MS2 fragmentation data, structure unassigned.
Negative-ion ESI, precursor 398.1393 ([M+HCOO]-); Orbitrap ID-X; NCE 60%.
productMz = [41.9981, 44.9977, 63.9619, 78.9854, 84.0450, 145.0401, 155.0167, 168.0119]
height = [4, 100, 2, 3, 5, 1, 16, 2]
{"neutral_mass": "353.1409", "fragments": "155.0167 C7H7O2S-; 84.0450 C4H6NO-; 41.9981 CNO-", "diagnostic_ions": "41.9981 = cyanate", "formula": "C16H23N3O4S", "rdbe": "7", "groups": "lactam; urea; benzene ring", "smiles": "CC(CN1CCCC1=O)NC(=O)NCc1ccc(S(C)(=O)=O)cc1"}
